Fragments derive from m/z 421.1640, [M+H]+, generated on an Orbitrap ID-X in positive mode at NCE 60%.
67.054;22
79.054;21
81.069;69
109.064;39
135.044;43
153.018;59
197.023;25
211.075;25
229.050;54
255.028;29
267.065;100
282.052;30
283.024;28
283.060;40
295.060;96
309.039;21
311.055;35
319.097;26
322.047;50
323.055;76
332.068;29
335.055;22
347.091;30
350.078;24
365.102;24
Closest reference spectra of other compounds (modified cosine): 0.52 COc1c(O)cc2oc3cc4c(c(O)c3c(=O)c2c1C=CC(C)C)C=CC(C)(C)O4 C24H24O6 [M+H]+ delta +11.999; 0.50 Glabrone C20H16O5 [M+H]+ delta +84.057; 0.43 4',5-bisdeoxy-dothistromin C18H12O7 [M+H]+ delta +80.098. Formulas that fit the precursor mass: C25H24O6 (-1.3 ppm), C14H26F2N2O10 (+2.8 ppm), C18H29F5OS2 (-3.0 ppm); 95 CHNOPSFCl formulas within 5 ppm. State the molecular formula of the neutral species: C25H24O6. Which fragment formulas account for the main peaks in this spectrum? 323.055 C18H11O6+; 295.060 C17H11O5+; 267.065 C16H11O4+. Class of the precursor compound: Phenylpropanoids and polyketides / Flavonoids. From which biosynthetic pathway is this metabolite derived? Shikimates and Phenylpropanoids > Flavonoids. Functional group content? phenol; benzene ring; prenyl. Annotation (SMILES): c12c(-c3oc4cc(O)cc(O)c4c(=O)c3CC=C(C)C)ccc(O)c1C=CC(C)(C)O2. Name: Kuwanon A. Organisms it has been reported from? Morus alba, Morus lhou.
